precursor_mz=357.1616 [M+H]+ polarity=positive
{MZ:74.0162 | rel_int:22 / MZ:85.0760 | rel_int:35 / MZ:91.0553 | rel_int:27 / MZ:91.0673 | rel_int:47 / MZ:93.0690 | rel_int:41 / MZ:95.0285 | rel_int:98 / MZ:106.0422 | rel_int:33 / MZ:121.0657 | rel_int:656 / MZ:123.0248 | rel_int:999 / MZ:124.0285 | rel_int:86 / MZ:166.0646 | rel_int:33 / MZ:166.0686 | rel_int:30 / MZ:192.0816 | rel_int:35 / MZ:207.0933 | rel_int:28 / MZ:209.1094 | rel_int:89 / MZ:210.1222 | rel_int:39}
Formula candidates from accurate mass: C20H21FN2O3 (+2.0 ppm), C19H26ClFO3 (-3.2 ppm), C12H20N8O5 (-3.8 ppm), C20H24N2O2S (-4.3 ppm); 69 CHNOPSFCl formulas within 10 ppm
Suggest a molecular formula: C20H21FN2O3
Can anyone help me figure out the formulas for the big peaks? 209.1094 C11H14FN2O+; 123.0248 C7H4FO+; 95.0285 C6H4F+; 93.0690 C7H9+; 85.0760 C4H9N2+
Name: 1-[4-(3-fluorobenzoyl)piperazin-1-yl]-2-(3-methoxyphenyl)ethan-1-one
Give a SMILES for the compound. COc1cccc(CC(=O)N2CCN(C(=O)c3cccc(F)c3)CC2)c1
MS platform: Bruker timsTOF Pro 2
CE: 40 eV
CCS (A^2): 185.6
